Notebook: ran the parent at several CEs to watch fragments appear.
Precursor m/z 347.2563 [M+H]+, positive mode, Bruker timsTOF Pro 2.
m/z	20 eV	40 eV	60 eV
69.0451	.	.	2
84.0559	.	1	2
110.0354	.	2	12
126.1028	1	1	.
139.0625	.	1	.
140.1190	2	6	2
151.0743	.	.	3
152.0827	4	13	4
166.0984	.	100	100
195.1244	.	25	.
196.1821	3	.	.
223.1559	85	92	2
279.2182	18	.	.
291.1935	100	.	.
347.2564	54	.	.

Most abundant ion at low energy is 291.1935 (C14H23N6O+); at high energy it is 166.0984 (C8H12N3O+).
FRAGMENTS	291.1935 C14H23N6O+; 279.2182 C15H27N4O+; 223.1559 C11H19N4O+; 195.1244 C9H15N4O+; 166.0984 C8H12N3O+; 152.0827 C7H10N3O+
FORMULA	C18H30N6O
SMILES	CC(C)(C)c1cc(NC(=O)NCCCn2ccnc2)n(C(C)(C)C)n1
